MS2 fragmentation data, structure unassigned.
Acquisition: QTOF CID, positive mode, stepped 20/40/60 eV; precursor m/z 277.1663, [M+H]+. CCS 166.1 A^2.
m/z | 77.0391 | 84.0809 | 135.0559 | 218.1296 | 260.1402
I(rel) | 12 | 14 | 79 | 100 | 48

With [M+H]+ as the ion type, we get M = 277.1663 - 1.0073 = 276.1590.
Accurate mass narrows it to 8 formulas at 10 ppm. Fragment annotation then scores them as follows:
C14H20N4O2 +1.4 ppm, 100%
C11H21FN4O3 -2.7 ppm, 95%
C9H21ClN8 +4.5 ppm, 95%
C12H25N2O3P -4.5 ppm, 64%
C13H25ClN2O2 -5.2 ppm, 64%
Top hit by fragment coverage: C14H20N4O2 [+1.4 ppm, RDBE 7]
What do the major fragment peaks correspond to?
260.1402 C14H18N3O2+, loss of ammonia (H3N)
218.1296 C12H16N3O+, loss of C2H5NO
135.0559 C7H7N2O+, loss of C7H14N2O
84.0809 C5H10N+, loss of C9H11N3O2; tetrahydropyridinium (piperidine type)
77.0391 C6H5+, loss of C8H16N4O2
For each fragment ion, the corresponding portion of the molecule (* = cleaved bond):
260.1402 *C(=O)CC1CCCCN1C(=O)c1cc(C2CC2)[nH]n1
218.1296 *C1CCCCN1C(=O)c1cc(C2CC2)[nH]n1
135.0559 *C(=O)c1cc(C2CC2)[nH]n1
84.0809 *C1CCCCN1*
Best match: NC(=O)CC1CCCCN1C(=O)c1cc(C2CC2)[nH]n1 [C14H20N4O2]
Without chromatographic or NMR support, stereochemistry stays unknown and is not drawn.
